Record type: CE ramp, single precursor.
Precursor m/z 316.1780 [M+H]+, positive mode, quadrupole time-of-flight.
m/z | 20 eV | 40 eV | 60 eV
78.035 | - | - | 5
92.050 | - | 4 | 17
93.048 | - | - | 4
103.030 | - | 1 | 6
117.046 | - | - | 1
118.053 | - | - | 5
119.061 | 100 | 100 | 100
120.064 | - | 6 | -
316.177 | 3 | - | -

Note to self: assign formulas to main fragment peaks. 119.061 C7H7N2+; 92.050 C6H6N+. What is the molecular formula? C16H21N5O2. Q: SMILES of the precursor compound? Cc1noc(C2CC(O)C(CNCc3cc(C#N)n(C)c3)C2)n1.
